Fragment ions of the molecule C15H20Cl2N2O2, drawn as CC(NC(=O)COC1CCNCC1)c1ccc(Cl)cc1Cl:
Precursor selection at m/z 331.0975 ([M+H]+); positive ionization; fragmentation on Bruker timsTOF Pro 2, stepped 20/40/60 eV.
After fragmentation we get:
[84.0818,90.1] [C5H10N+]|[101.0391,2.2] [C8H5+]|[102.0468,3.6] [C8H6+]|
[137.0155,5.2] [C8H6Cl+]|[159.1133,2.2] [C7H15N2O2+]|[172.9928,13.4] [C8H7Cl2+]|
[248.0247,3.2] [C10H12Cl2NO2+]|[331.0985,100.0] [C15H21Cl2N2O2+]
